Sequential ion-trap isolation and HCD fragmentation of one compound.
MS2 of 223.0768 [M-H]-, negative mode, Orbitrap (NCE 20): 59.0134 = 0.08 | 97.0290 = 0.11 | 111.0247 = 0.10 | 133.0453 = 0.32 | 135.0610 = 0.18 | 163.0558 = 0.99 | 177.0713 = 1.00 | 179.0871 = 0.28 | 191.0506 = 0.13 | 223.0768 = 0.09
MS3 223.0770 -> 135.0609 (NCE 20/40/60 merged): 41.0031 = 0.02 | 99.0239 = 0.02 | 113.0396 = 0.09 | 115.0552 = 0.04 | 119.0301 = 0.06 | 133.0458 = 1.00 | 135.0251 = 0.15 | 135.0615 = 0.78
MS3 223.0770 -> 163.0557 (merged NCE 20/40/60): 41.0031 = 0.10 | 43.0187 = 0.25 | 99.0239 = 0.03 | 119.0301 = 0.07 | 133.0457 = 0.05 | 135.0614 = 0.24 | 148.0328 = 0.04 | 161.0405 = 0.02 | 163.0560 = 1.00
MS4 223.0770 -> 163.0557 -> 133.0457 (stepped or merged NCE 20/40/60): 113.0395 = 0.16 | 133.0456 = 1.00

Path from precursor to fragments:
C12H12FO3- -(C3H4O3)-> C9H8F-
C12H12FO3- -(C2H4O2)-> C10H8FO- -(CH2O)-> C9H6F-
Which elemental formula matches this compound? C12H13FO3
Report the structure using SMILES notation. O=C(O)C1(c2ccc(F)cc2)CCOCC1
